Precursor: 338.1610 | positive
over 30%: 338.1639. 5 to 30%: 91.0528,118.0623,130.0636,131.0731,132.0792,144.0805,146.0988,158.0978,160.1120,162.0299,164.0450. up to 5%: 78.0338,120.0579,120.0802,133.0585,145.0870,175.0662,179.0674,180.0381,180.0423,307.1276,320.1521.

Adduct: [M+H]+
Candidate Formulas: C10H20F5N5O2 (0.0 ppm), C18H19N5O2 (-0.4 ppm), C10H23F4N5OS (-6.6 ppm); 34 CHNOPSFCl formulas within 10 ppm
Formula: C18H19N5O2
Name: N-[(1-methyl-1,2,3,4-tetrahydroquinolin-3-yl)methyl]-3-oxo-2H,3H-[1,2,4]triazolo[4,3-a]pyridine-8-carboxamide
Smiles: CN1CC(CNC(=O)c2cccn3c(=O)[nH]nc23)Cc2ccccc21
Instrument: Bruker timsTOF Pro 2
Collision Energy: stepped 20/40/60 eV
Ccs: 180.5
